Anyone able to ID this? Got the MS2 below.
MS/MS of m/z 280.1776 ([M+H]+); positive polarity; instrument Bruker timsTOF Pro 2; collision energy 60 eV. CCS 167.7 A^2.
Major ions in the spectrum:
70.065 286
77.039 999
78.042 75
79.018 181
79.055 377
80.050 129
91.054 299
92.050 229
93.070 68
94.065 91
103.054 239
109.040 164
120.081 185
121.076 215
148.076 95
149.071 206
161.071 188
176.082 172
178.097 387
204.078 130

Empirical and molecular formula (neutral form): C13H21N5O2
2D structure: CC(C)NC(=O)N1CCCC(c2cc(C(N)=O)[nH]n2)C1
